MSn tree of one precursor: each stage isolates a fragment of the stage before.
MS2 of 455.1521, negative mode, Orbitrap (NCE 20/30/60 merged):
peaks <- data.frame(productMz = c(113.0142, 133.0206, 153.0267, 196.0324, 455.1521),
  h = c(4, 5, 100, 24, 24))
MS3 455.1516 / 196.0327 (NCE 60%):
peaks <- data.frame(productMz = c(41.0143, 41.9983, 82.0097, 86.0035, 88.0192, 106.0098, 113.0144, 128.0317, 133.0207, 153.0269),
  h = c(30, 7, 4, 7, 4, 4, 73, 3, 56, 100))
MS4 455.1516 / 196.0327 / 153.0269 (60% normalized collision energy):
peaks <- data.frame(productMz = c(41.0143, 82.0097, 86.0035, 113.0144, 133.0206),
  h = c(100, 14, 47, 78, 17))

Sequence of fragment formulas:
C23H21F2N4O4-, minus C15H17NO3 gives C8H4F2N3O-, minus CHNO gives C7H3F2N2-
Adduct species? [M-H]-. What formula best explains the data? C23H22F2N4O4. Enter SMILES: O=C(O)CC1CCC(c2ccc(NC(=O)c3nnc(Nc4ccc(F)c(F)c4)o3)cc2)CC1.
